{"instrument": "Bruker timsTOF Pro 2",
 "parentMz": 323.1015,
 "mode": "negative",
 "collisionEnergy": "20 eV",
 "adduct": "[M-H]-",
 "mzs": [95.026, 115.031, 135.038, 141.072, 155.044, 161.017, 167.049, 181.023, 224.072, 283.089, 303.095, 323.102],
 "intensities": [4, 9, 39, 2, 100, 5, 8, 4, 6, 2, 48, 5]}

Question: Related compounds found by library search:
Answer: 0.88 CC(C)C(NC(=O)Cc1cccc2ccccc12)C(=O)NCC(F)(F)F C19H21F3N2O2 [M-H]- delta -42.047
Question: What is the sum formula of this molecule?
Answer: C16H15F3N2O2
Question: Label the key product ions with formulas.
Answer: 303.095 C16H13F2N2O2-; 167.049 C12H7O-; 155.044 C4H6F3N2O-; 135.038 C4H5F2N2O-; 115.031 C4H4FN2O-
Question: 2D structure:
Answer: O=C(CNC(=O)Cc1ccc2ccccc2c1)NCC(F)(F)F
